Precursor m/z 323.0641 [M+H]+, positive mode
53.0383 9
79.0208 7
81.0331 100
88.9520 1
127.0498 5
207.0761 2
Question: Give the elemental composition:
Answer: C10H15N2O8P
Question: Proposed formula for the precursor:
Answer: C10H16N2O8P+
Question: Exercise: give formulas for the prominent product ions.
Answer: 127.0498 C5H7N2O2+; 81.0331 C5H5O+; 53.0383 C4H5+
Question: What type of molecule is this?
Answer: Nucleosides, nucleotides, and analogues > Pyrimidine nucleotides
Question: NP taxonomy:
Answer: Carbohydrates / Nucleosides / Pyrimidine nucleos(t)ides
Question: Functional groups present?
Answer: alcohol; phosphate; pyrimidine
Question: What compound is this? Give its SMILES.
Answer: Cc1cn(C2CC(O)C(COP(=O)(O)O)O2)c(=O)[nH]c1=O
Question: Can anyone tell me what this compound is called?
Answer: 5'-Thymidylic acid
Question: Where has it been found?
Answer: Homo sapiens, Escherichia coli
Question: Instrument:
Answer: Orbitrap ID-X
Question: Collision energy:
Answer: merged NCE 20/30/60
